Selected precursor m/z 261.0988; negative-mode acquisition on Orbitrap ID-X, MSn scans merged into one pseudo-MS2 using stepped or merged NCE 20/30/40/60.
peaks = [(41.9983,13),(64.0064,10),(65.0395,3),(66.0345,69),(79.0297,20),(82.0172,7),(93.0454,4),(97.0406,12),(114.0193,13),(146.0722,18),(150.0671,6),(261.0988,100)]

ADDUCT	[M-H]-
FORMULA	C12H14N4O3
SMILES	CC(NC(=O)c1cnn(C)c1-n1cccc1)C(=O)O
